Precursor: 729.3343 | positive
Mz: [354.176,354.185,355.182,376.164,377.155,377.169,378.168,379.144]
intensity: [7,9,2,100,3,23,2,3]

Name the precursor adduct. [2M+Na]+
Give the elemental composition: C20H23N3O3
Instrument: Bruker timsTOF Pro 2
Which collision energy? 40 eV
Collision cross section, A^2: 266.8
